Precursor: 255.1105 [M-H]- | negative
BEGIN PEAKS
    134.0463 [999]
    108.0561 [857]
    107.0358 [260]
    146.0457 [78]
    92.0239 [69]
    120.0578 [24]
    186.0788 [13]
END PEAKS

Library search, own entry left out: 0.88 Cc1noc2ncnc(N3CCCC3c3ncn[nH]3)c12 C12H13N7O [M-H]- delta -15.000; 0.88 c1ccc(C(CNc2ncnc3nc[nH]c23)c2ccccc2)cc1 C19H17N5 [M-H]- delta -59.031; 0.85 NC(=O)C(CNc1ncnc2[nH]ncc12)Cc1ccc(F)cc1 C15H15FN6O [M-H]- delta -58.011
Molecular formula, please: C11H12N8
Major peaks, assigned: 134.0463 C5H4N5-; 108.0561 C5H6N3-; 107.0358 C4H3N4-
Mass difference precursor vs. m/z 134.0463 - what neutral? C6H7N3
Structure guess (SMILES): c1n[nH]c(C2CCCN2c2ncnc3[nH]ncc23)n1
MS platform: Bruker timsTOF Pro 2
Collision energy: 40 eV
Collision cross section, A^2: 173.3
